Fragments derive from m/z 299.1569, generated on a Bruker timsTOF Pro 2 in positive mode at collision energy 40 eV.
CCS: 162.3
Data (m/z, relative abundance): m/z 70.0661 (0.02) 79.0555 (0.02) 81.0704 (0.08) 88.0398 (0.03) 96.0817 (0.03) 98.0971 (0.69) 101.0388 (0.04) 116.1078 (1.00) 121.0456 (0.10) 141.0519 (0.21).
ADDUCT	[M+H]+
FORMULA	C15H20F2N2O2
SMILES	O=C(NCCc1cc(F)ccc1F)N1CCCC(CO)C1
